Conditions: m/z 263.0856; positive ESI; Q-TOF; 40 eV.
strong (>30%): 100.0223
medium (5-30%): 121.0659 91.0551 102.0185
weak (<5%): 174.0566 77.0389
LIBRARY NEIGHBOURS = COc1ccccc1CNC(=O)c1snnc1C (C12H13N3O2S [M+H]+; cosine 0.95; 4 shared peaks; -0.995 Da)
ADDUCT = [M+H]+
CANDIDATE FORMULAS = C13H14N2O2S (+2.8 ppm), C12H19ClO2S (-4.2 ppm), C6H17ClFN4O2P (+8.2 ppm); 32 CHNOPSFCl formulas within 10 ppm
FORMULA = C13H14N2O2S
RDBE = 8
GROUPS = amide, methoxy, benzene ring, thiazole
SMILES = c1(C(=O)NCc2cccc(OC)c2)cnc(C)s1
